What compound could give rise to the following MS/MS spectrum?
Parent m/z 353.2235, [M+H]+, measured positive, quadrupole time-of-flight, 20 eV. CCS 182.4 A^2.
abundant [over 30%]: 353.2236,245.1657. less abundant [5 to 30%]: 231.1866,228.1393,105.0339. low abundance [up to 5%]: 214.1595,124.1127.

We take [M+H]+, so the intact neutral weighs 353.2235 - 1.0073 = 352.2162 Da.
Within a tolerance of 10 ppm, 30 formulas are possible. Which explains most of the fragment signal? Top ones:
C19H29FN2O3 0.0 ppm, 93%
C22H28N2O2 +3.3 ppm, 100%
C15H25FN8O +7.6 ppm, 100%
Rather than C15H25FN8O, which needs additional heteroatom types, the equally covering C22H28N2O2 is selected (+3.3 ppm, RDBE 10).
Fragments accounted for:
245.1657 C15H21N2O+, loss of C7H8O
231.1866 C15H23N2+, loss of C7H6O2
228.1393 C15H18NO+, loss of C7H11NO
124.1127 C8H14N+, loss of C14H15NO2
105.0339 C7H5O+, loss of C15H24N2O; benzoyl
Fragments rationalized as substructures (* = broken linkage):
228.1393 *C1(C2CCN(C(=O)c3ccccc3)CC2)CC1
124.1127 *N1CCC(C2(*)CC2)CC1
105.0339 *C(=O)c1ccccc1
The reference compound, C#CCCCCC(=O)NC1(C2CCN(C(=O)c3ccccc3)CC2)CC1, has the formula C22H28N2O2.
